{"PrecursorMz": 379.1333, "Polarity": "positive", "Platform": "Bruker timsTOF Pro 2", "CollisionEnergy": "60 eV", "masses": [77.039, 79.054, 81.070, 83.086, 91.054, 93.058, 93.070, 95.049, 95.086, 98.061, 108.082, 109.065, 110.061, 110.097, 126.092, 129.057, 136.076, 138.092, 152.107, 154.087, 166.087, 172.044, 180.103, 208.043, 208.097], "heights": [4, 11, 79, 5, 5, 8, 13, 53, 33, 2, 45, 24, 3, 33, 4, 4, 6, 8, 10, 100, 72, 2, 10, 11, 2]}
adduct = [M+H]+
formula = C18H22N2O5S
smiles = C1CCCC2C(=O)N(CCC(=O)Nc3cccc(S(C)(=O)=O)c3)C(=O)C12
